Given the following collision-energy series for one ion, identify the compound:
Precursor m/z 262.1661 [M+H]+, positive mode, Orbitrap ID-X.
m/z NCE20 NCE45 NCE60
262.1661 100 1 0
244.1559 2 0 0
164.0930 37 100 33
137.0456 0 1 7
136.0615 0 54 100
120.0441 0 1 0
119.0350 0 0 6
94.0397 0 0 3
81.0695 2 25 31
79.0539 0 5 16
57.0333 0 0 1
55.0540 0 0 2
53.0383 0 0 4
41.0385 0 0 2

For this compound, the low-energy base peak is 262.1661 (C13H20N5O+) and the high-energy base peak is 136.0615 (C5H6N5+).
Question: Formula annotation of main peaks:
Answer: 164.0930 C7H10N5+; 136.0615 C5H6N5+; 81.0695 C6H9+; 79.0539 C6H7+
Question: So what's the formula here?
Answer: C13H19N5O
Question: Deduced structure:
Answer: CCn1cnc2c(NC3CCC(O)CC3)ncnc21
